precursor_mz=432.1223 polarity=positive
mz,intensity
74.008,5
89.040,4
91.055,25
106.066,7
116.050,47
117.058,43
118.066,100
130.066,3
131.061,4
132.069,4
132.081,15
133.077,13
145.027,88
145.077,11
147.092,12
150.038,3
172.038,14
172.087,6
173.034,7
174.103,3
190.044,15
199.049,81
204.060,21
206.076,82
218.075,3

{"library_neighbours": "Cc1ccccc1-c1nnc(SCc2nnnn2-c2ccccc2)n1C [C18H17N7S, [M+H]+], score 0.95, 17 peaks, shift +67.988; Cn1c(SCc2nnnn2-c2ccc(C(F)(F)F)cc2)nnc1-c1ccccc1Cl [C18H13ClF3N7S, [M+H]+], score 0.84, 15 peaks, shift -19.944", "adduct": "[M+H]+", "candidate_formulas": "C19H27FNO3PS2 (-0.9 ppm), C12H20ClF6N5O3 (-2.0 ppm), C19H16F3N7S (+2.4 ppm), C24H13N7O2 (+4.5 ppm), C13H26N3O9PS (+5.3 ppm); 229 CHNOPSFCl formulas within 10 ppm", "formula": "C19H16F3N7S", "smiles": "Cc1ccccc1-c1nnc(SCc2nnnn2-c2ccc(C(F)(F)F)cc2)n1C", "instrument": "Bruker timsTOF Pro 2", "collision_energy": "60 eV", "ccs": "199.9"}
